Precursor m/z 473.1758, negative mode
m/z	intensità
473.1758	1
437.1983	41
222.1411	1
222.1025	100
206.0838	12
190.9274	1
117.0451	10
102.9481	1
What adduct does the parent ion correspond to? [M+Cl]-. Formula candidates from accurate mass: C18H35ClN4O4S (-0.8 ppm), C13H32F2N6O6S (-1.9 ppm), C27H26N4O2 (+1.9 ppm), C17H33ClFN6O2P (-2.6 ppm), C17H33F3O9 (-2.9 ppm); 71 CHNOPSFCl formulas within 5 ppm. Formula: C27H26N4O2. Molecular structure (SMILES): COCCn1cc(CC(=O)NC(c2ccccc2)c2nc3ccccc3[nH]2)c2ccccc21. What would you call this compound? N-[1H-benzimidazol-2-yl(phenyl)methyl]-2-[1-(2-methoxyethyl)-1H-indol-3-yl]acetamide. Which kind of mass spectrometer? Orbitrap ID-X. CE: stepped or merged NCE 15/20/60.
